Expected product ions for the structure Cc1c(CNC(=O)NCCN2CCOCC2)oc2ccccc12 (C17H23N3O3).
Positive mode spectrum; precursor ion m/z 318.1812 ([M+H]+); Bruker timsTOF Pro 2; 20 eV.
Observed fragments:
above 30% of base peak: 318.182 [C17H24N3O3+] 145.065 [C10H9O+] 157.098 [C7H13N2O2+] 131.118 [C6H15N2O+] | 5-30%: 231.114 [C13H15N2O2+] 114.092 [C6H12NO+] 87.056 [C3H7N2O+] | below 5%: 186.125 [C8H16N3O2+]
Collision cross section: 175.6
